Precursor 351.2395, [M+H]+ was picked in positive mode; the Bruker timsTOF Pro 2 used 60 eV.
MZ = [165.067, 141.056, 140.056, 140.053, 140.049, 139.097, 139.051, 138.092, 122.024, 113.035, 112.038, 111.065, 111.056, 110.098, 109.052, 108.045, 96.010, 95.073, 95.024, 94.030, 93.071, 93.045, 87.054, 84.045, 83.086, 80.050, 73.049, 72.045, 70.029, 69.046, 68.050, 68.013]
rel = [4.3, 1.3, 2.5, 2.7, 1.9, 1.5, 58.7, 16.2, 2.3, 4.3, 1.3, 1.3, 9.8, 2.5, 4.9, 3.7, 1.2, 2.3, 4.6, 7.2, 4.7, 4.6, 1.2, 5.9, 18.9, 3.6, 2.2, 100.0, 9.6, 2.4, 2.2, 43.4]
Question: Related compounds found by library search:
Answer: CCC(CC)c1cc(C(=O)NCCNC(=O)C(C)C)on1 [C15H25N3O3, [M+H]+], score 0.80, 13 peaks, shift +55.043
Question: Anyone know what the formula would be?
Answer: C18H30N4O3
Question: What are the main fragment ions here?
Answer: 139.051 C6H7N2O2+; 138.092 C8H12NO+; 111.056 C5H7N2O+; 94.030 C5H4NO+; 83.086 C6H11+; 72.045 C3H6NO+; 70.029 C3H4NO+; 68.013 C3H2NO+
Question: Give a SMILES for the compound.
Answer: CCC(CC)c1cc(C(=O)NCCNC(=O)NC2CCCCC2)on1
